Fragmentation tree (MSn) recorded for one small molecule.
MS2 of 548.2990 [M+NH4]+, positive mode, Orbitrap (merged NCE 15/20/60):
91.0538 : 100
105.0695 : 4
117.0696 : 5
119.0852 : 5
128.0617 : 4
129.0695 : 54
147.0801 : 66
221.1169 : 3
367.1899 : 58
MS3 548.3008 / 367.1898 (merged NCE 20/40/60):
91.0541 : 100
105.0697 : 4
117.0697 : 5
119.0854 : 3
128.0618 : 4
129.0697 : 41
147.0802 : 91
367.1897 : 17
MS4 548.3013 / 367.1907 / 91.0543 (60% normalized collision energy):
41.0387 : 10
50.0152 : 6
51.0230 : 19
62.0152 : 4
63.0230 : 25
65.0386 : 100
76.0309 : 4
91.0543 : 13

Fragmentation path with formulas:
C33H42NO6+, minus C10H15NO2 gives C23H27O4+, minus C16H20O4 gives C7H7+
Formula: C33H38O6
Class: Triradylcglycerols
Smiles: O=C(CCCc1ccccc1)OCC(COC(=O)CCCc1ccccc1)OC(=O)CCCc1ccccc1
Name: Glycerol phenylbutyrate
